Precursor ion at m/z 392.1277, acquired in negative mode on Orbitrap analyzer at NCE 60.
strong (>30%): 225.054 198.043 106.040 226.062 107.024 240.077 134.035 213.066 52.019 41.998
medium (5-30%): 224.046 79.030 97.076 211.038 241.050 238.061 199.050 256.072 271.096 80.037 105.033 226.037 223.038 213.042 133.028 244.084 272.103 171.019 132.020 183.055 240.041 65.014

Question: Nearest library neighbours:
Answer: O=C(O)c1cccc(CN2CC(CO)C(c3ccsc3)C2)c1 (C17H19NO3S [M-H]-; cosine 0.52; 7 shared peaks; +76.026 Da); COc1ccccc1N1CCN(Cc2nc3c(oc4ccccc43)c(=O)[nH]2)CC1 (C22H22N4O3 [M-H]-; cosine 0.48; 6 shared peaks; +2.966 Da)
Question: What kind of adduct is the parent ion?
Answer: [M-H]-
Question: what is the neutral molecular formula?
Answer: C18H23N3O5S
Question: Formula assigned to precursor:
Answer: C18H22N3O5S-
Question: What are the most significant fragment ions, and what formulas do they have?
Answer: 240.077 C13H10N3O2-; 226.062 C12H8N3O2-; 41.998 CNO-
Question: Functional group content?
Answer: amide; sulfone; methoxy; benzene ring; pyrazole
Question: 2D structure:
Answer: COc1cccc(C(=O)Nc2c3c(nn2C(C)(C)C)CS(=O)(=O)C3)c1OC
